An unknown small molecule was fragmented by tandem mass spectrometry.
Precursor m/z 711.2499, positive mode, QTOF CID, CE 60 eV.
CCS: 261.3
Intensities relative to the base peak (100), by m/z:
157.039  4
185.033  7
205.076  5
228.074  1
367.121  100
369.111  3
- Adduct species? [2M+Na]+
- State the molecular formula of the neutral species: C17H20N4O2S
- What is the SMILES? CC(NC(=O)CNC(=O)c1ccccn1)c1nc2c(s1)CCCC2
